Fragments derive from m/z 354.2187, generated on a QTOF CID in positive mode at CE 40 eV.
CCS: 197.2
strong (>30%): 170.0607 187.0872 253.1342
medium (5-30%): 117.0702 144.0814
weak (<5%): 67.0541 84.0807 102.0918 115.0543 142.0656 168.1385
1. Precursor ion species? [M+H]+
2. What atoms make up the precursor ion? C21H28N3O2+
3. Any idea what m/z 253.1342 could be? C16H17N2O+
4. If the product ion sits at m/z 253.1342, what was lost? C5H11NO
5. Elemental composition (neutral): C21H27N3O2
6. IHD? 10
7. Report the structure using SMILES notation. COC1CCN(C2CCCC2NC(=O)c2ccc(C3(C#N)CC3)cc2)C1
